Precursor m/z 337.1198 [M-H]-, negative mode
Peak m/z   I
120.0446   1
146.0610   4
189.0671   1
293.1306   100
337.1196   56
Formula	C19H18N2O4
Fragments	293.1306 C18H17N2O2-, 146.0610 C9H8NO-
Name	4-(5-oxo-7-phenyl-1,4-diazepane-1-carbonyl)benzoic acid
Smiles	O=C1CC(c2ccccc2)N(C(=O)c2ccc(C(=O)O)cc2)CCN1
Instrument	Bruker timsTOF Pro 2
Collision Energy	20/40/60 eV combined
Ccs	191.3
